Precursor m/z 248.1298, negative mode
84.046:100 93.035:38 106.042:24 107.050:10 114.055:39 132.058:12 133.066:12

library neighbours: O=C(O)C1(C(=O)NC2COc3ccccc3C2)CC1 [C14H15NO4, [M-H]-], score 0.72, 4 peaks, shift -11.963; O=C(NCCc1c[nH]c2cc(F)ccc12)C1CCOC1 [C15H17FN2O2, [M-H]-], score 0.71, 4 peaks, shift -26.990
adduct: [M-H]-
candidate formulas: C14H19NO3 (+2.3 ppm), C9H20ClN5O (+5.8 ppm), C8H20N5O2P (+6.5 ppm), C12H16FN5 (-7.6 ppm), C7H16FN7O2 (+8.5 ppm); 8 CHNOPSFCl formulas within 10 ppm
formula: C14H19NO3
precursor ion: C14H18NO3-
fragments: 114.055 C5H8NO2-; 93.035 C6H5O-; 84.046 C4H6NO-
rdbe: 6
smiles: CC(Cc1ccc(O)cc1)NC(=O)C1CCOC1
instrument: Bruker timsTOF Pro 2
collision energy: 60 eV
